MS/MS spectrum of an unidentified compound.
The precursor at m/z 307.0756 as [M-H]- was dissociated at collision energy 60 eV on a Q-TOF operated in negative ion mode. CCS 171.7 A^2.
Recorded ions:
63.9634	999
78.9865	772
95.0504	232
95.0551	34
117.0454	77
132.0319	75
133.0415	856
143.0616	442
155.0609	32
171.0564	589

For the [M-H]- case the neutral comes to 307.0756 + 1.0073 = 308.0829 Da.
Considering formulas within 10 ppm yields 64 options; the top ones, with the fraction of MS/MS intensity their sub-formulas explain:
C14H16N2O4S -0.7 ppm, 100%
C10H20F3O3PS +1.9 ppm, 97%
C8H17N6O3PS +2.7 ppm, 100%
Parsimony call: C14H16N2O4S (-0.7 ppm, RDBE 8) beats C8H17N6O3PS, which covers the fragments equally but needs more heteroatom kinds.
Main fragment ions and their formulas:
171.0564 C10H7N2O-, loss of C4H8O3S
133.0415 C7H5N2O-, loss of C7H10O3S
95.0504 C6H7O-, loss of C8H8N2O3S
78.9865 CH3O2S-, loss of C13H12N2O2
63.9634 O2S-, loss of C14H15N2O2
The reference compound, CCc1ccc(C(=O)Nc2ccccc2NS(C)(=O)=O)o1, has the formula C14H16N2O4S.
